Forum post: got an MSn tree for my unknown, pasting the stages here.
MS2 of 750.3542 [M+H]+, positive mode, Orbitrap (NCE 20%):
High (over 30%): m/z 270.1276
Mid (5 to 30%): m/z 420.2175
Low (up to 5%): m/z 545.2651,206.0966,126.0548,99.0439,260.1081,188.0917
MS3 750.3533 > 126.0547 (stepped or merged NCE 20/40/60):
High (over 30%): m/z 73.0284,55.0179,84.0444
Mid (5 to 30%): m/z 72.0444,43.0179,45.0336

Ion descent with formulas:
C39H52N5O8S+ -(C33H44N4O6S)-> C6H8NO2+
Question: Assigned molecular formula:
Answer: C39H51N5O8S
Question: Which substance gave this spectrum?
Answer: DBCO-PEG4-Biotin
Question: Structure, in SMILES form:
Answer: O=C(CCCCC1SCC2NC(=O)NC21)NCCOCCOCCOCCOCCC(=O)NCCC(=O)N1Cc2ccccc2C#Cc2ccccc21
